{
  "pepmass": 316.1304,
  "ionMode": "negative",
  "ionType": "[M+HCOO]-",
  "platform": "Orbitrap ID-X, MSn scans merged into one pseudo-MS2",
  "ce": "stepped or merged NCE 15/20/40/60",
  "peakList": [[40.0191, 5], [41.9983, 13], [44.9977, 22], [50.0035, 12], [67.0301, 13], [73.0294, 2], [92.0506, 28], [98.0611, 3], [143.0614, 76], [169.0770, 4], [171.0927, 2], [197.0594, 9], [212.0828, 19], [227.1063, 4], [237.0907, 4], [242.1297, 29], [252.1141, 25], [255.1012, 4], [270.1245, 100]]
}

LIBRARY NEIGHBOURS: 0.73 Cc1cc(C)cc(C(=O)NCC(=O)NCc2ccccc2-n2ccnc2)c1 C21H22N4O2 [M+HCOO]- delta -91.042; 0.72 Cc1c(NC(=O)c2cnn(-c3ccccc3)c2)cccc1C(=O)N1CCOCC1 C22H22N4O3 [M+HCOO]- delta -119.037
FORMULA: C15H17N3O2
FRAGMENTS: 270.1245 C15H16N3O2-; 252.1141 C15H14N3O-; 242.1297 C14H16N3O-; 212.0828 C12H10N3O-; 143.0614 C9H7N2-; 92.0506 C6H6N-; 67.0301 C3H3N2-; 41.9983 CNO-
GROUPS: amide, alcohol, benzene ring, imidazole
SMILES: CC(NC(=O)C1(O)CC1)c1ccc(-n2ccnc2)cc1
